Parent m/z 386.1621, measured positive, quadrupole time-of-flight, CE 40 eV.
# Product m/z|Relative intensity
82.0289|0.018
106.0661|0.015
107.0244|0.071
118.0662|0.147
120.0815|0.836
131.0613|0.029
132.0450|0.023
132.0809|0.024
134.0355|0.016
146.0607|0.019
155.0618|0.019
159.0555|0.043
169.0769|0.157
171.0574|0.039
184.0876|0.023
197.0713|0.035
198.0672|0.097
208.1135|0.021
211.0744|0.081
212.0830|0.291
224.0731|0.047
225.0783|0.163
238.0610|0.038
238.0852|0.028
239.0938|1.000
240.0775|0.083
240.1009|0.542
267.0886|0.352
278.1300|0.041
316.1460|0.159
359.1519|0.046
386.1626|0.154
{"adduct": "[M+H]+", "formula": "C22H19N5O2", "smiles": "Cc1noc2ncnc(Nc3ccc(CC(=O)N4CCc5ccccc54)cc3)c12"}
